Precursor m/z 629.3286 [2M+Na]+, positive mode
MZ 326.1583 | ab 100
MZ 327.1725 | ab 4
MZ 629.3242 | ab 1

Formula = C15H21N5O2
Rdbe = 8
Instrument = Bruker timsTOF Pro 2
Collision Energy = stepped 20/40/60 eV
Ccs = 257.8
